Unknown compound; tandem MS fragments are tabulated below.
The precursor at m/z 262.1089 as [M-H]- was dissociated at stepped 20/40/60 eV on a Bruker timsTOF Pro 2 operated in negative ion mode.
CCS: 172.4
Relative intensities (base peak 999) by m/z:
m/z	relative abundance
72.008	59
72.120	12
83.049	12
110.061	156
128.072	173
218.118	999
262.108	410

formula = C14H17NO4
smiles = N(Cc1ccc(C(=O)O)cc1)C(=O)C1CCC(C)O1
